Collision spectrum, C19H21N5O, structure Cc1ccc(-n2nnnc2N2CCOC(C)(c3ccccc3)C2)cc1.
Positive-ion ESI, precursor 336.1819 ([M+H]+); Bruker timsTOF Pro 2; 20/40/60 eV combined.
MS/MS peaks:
strong (>30%): 147.0802 [C10H11O+] 160.0874 174.1030 235.1232 308.1762
medium (5-30%): 91.0547 [C7H7+] 131.0615 132.0695 133.0750 146.0750 159.0899 247.1216 262.1343 263.1415 336.1826 [C19H22N5O+]
